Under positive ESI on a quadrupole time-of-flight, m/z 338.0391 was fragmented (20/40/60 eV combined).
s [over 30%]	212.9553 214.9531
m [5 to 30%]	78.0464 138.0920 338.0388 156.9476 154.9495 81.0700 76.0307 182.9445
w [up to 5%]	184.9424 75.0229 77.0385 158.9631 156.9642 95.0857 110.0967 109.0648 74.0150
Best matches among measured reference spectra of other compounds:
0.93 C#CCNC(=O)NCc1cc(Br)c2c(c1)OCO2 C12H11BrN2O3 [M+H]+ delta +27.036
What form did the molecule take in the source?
[M+H]+
What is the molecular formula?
C15H16BrNO3
Elemental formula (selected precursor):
C15H17BrNO3+
Ring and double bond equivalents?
8
Library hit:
N-[(7-bromo-1,3-dioxaindan-5-yl)methyl]cyclohex-3-ene-1-carboxamide
Compound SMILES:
O=C(NCc1cc(Br)c2c(c1)OCO2)C1CC=CCC1
